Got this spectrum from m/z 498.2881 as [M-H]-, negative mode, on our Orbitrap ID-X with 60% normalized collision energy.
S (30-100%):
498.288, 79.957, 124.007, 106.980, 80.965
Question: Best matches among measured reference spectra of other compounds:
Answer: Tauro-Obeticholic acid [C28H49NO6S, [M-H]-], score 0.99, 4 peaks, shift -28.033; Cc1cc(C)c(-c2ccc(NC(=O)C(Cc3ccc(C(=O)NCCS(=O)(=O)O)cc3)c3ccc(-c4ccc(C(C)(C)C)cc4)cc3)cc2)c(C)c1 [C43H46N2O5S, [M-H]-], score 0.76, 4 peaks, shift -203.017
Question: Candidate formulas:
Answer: C19H39F6N5O3 (-0.7 ppm), C26H46Cl2F3N (-1.1 ppm), C26H45NO6S (-2.8 ppm), C19H45N7O4S2 (-4.1 ppm), C27H43F2NO3S (+4.4 ppm); 51 CHNOPSFCl formulas within 5 ppm
Question: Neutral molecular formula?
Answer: C26H45NO6S
Question: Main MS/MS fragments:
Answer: 124.007 C2H6NO3S-, 106.980 C2H3O3S-, 80.965 HO3S-, 79.957 O3S-
Question: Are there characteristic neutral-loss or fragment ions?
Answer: 124.007 = taurine; 79.957 = SO3 radical anion
Question: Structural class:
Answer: Steroids and steroid derivatives / Bile acids, alcohols and derivatives
Question: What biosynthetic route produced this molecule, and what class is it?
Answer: Terpenoids / Steroids
Question: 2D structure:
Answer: CC(CCC(=O)NCCS(=O)(=O)O)C1CCC2C3CCC4CC(O)CCC4(C)C3CC(O)C12C
Question: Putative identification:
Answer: Taurodeoxycholic acid
Question: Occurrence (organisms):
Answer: Homo sapiens
